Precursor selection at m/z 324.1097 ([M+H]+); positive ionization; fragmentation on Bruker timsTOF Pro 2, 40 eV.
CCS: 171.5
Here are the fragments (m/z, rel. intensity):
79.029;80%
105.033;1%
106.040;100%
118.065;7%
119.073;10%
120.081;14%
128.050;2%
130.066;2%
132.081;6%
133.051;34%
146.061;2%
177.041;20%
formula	C16H13N5O3
smiles	O=C(Cn1c(-c2ncccn2)noc1=O)N1CCc2ccccc21
